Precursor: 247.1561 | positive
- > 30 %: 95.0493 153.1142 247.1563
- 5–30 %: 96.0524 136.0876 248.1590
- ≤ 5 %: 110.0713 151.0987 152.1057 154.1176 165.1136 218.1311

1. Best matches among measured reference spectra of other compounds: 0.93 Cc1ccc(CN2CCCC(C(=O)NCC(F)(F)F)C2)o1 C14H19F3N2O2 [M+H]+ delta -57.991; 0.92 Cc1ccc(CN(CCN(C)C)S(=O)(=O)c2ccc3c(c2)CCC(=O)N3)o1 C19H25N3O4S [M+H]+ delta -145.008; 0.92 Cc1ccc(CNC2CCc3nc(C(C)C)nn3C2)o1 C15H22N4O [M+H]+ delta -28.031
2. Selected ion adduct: [M+H]+
3. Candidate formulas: C13H18N4O (+3.1 ppm), C13H26S2 (+5.0 ppm), C12H22O5 (+8.5 ppm); 7 CHNOPSFCl formulas within 10 ppm
4. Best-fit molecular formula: C13H18N4O
5. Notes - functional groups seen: secondary amine; furan
6. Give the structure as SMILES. Cc1nc2n(n1)CC(NCc1ccc(C)o1)CC2
7. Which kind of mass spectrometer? Bruker timsTOF Pro 2
8. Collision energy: 20 eV
9. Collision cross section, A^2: 158.1
